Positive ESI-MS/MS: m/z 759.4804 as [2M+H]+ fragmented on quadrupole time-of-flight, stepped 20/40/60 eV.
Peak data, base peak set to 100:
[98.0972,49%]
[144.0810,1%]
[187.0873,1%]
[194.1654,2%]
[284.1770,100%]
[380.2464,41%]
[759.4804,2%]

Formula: C22H29N5O
Fragments: 380.2464 C22H30N5O+; 284.1770 C17H22N3O+; 98.0972 C6H12N+
Smiles: n1[nH]c(C)c(C2CCCCCN2C(=O)NCCc2c[nH]c3ccccc23)c1C
Name: 2-(3,5-dimethyl-1H-pyrazol-4-yl)-N-[2-(1H-indol-3-yl)ethyl]azepane-1-carboxamide
